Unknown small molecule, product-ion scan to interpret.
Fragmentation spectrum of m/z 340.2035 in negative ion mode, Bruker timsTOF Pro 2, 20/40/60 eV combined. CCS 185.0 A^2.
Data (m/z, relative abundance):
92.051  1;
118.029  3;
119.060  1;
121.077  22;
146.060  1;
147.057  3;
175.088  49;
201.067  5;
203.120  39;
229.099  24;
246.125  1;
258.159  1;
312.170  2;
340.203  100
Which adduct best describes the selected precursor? [M-H]-
Elemental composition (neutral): C20H27N3O2
Elucidated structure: O=C(NCc1cccc(NC(=O)C2CCC2)c1)NCC1CC=CCC1
